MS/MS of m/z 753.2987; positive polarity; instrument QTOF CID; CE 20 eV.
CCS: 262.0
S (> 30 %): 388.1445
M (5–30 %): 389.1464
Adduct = [2M+Na]+
Formula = C21H20FN3O2
Precursor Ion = C42H40F2N6NaO4+
